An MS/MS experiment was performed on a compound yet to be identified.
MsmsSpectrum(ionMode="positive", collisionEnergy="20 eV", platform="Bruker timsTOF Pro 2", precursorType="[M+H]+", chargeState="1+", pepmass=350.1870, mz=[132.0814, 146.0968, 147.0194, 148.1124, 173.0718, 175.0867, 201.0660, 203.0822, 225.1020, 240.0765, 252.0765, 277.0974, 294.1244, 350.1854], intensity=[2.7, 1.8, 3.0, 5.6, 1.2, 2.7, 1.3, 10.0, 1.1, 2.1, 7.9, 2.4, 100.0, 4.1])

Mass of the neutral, [M+H]+ basis: 350.1870 - 1.0073 = 349.1797 Da
Formula: C21H23N3O2, +2.0 ppm, RDBE 12 (one of 39 candidates at 10 ppm).
Fragment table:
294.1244 C17H16N3O2+, loss of butene (C4H8)
252.0765 C14H10N3O2+, loss of C7H14
203.0822 C11H11N2O2+, loss of C10H13N
148.1124 C10H14N+, loss of C11H10N2O2
The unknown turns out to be 3-tert-butyl-N-(2-methylcyclopropyl)-N-phenyl-[1,2]oxazolo[5,4-b]pyridine-5-carboxamide; its formula is C21H23N3O2 and its SMILES is CC(C)(C)c1noc2ncc(C(=O)N(c3ccccc3)C3CC3C)cc12.
